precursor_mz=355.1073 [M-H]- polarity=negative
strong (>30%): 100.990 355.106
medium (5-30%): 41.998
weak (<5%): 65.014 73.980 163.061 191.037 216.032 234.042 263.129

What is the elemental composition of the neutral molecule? C17H17ClN6O. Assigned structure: Cc1nn(C)cc1C=NNC(=O)c1ccc(Cn2cc(Cl)cn2)cc1. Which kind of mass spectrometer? Orbitrap ID-X. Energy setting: merged NCE 20/30/60.
